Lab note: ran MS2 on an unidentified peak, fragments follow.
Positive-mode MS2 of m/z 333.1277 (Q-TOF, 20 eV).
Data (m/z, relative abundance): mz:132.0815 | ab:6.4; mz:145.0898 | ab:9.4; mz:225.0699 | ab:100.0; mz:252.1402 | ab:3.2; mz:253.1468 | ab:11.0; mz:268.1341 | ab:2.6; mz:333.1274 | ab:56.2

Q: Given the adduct [M+H]+, what is the neutral mass? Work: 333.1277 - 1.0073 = 332.1204 Da.
10 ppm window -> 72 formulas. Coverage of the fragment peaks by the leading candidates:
C17H18ClFN4 +0.1 ppm, 96%
C14H21FN2O4S -0.6 ppm, 100%
C8H22FN6O3PS +2.6 ppm, 100%
C13H19F2N4O2P -2.8 ppm, 100%
C17H20N2O3S +2.9 ppm, 100%
Fragment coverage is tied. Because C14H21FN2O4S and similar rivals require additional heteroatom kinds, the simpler C17H20N2O3S is chosen (+2.9 ppm; RDBE 9).
So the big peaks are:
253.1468 C17H19NO+, loss of H2NO2S
252.1402 C17H18NO+, loss of H3NO2S
225.0699 C10H13N2O2S+, loss of C7H8O
145.0898 C10H11N+, loss of C7H10NO3S
132.0815 C9H10N+, loss of C8H11NO3S
Annotation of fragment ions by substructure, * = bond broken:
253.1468 *c1ccc2c(c1)CCN2CCOc1ccc(C)cc1
252.1402 *c1ccc2c(c1)CCN2CCOc1ccc(C)cc1
225.0699 *CCN1CCc2cc(S(N)(=O)=O)ccc21
145.0898 *CCN1CCc2cc(*)ccc21
Compound: S(N)(=O)(=O)c1ccc2c(c1)CCN2CCOc1ccc(C)cc1; Formula: C17H20N2O3S
